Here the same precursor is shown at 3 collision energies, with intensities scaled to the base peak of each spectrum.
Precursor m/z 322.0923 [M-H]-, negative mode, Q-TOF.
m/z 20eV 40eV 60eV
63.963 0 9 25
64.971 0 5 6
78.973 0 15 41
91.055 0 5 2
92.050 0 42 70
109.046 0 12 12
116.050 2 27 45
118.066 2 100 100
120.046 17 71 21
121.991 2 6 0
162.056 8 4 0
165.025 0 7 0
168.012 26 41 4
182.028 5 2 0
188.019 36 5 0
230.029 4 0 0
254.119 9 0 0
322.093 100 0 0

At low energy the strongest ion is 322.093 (C16H17FNO3S-), but at high energy 118.066 (C8H8N-) outgrows it.
fragments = 188.019 C7H7FNO2S-; 168.012 C7H6NO2S-; 118.066 C8H8N-; 116.050 C8H6N-; 109.046 C7H6F-; 78.973 HNO2S-; 63.963 O2S-
formula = C16H18FNO3S
smiles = O=S(=O)(Cc1ccccc1F)NC(CO)Cc1ccccc1
name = 1-(2-fluorophenyl)-N-[(2R)-1-hydroxy-3-phenylpropan-2-yl]methanesulfonamide
